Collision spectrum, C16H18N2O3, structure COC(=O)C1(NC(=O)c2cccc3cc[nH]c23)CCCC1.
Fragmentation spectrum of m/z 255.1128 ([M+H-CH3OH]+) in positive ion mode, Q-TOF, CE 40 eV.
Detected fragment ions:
picco 116.0501: 0.79 C8H6N+; picco 144.0450: 1.00 C9H6NO+; picco 145.0524: 0.07 C9H7NO+
Collision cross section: 158.3
